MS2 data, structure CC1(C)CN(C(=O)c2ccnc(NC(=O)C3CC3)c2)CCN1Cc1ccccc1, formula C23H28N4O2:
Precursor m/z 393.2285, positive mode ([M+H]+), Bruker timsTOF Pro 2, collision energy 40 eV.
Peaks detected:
strong (>30%): 91.0550 [C7H7+] 286.1557 [C16H20N3O2+]
medium (5-30%): 189.0667 [C10H9N2O2+] 218.1297 [C12H16N3O+] 254.1295 [C15H16N3O+] 260.1397 [C14H18N3O2+] 322.1561 [C19H20N3O2+]
weak (<5%): 134.0971 [C9H12N+]
CCS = 199.2
